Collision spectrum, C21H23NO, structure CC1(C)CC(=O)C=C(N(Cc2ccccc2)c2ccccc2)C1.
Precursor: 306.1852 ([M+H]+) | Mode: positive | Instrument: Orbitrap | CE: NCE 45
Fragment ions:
BIG PEAKS (>30%) | 91.0542
MID-SIZE PEAKS (5-30%) | 159.0678,215.1306,306.1853
SMALL PEAKS (<5%) | 83.0491
